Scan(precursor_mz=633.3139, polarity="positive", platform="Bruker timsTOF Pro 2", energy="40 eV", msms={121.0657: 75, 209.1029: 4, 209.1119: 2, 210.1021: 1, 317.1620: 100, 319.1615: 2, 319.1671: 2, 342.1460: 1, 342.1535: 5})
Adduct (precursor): [2M+H]+
Monoisotopic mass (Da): 316.1535
Predicted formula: C16H20N4O3
Peak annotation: 317.1620 C16H21N4O3+, 209.1029 C9H13N4O2+, 121.0657 C8H9O+
SMILES: COc1ccc(CN2CCCN(c3nnc(C)o3)CC2=O)cc1
Q: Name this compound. 1-[(4-methoxyphenyl)methyl]-4-(5-methyl-1,3,4-oxadiazol-2-yl)-1,4-diazepan-2-one
